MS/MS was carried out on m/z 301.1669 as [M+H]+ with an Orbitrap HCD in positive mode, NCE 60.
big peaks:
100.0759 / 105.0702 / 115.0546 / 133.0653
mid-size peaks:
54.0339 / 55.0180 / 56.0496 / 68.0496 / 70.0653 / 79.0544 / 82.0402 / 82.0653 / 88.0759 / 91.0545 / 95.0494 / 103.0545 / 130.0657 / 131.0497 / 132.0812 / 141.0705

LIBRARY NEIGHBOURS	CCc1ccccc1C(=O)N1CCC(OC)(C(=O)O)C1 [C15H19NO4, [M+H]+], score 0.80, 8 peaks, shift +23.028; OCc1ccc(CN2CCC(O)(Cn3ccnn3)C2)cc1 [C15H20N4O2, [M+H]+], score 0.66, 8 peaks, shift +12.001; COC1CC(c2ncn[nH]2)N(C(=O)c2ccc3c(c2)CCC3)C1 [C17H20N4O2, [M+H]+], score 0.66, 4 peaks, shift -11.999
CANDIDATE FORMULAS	C11H23F3N4S (+0.2 ppm), C8H22ClFN8O (+2.4 ppm), C16H20N4O2 (+3.3 ppm); 11 CHNOPSFCl formulas within 5 ppm
FORMULA	C16H20N4O2
FRAGMENTS	133.0653 C9H9O+; 115.0546 C9H7+; 105.0702 C8H9+; 100.0759 C5H10NO+; 91.0545 C7H7+
SMILES	OC1c2ccccc2CC1n1cc(CN2CCOCC2)nn1
